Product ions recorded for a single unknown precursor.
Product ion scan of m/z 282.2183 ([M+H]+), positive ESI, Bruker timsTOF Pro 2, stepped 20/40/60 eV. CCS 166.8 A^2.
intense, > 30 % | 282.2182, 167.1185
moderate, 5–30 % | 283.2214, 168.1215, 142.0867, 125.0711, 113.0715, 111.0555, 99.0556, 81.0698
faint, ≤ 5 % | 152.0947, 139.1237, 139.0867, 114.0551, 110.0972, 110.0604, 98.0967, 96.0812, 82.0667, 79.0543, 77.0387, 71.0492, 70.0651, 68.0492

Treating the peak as [M+H]+ leaves a neutral of 282.2183 - 1.0073 = 281.2110 Da.
10 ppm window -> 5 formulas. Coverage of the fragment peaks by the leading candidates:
C8H27N9S 0.0 ppm, 7%
C12H28FN3O3 -1.6 ppm, 0%
C15H27N3O2 +2.5 ppm, 82%
C10H28ClN7 +5.5 ppm, 2%
C8H24FN9O +8.0 ppm, 52%
Fragment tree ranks C15H27N3O2 first (+2.5 ppm, RDBE 4).
My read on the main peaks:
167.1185 C9H15N2O+, loss of C6H13NO
142.0867 C7H12NO2+, loss of C8H16N2
125.0711 C6H9N2O+, loss of C9H19NO
111.0555 C5H7N2O+, loss of C10H21NO
99.0556 C4H7N2O+, loss of C11H21NO
Compound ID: 3-(4-methoxypiperidine-1-carbonyl)-9-methyl-3,9-diazabicyclo[4.2.1]nonane; molecular formula C15H27N3O2; SMILES COC1CCN(C(=O)N2CCC3CCC(C2)N3C)CC1
